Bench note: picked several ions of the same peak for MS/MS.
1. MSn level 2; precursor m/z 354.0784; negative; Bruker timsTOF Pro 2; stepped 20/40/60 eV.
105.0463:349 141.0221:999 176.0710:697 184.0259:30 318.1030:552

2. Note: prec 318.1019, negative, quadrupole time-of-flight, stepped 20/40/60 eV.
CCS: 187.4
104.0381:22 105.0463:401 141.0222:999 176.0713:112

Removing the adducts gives 319.1090 from 354.0784 as [M+Cl]-; 319.1092 from 318.1019 as [M-H]-.
FORMULA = C16H18ClN3O2
FRAGMENTS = from the [M+Cl]- precursor, 318.1030 C16H17ClN3O2-; 176.0710 C10H10NO2-; 141.0221 C6H6ClN2-; 105.0463 C6H5N2-
SMILES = c1cnc(C)c(Cl)c1NC(=O)NC(CO)Cc1ccccc1
NAME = 3-(3-chloro-2-methylpyridin-4-yl)-1-[(2S)-1-hydroxy-3-phenylpropan-2-yl]urea
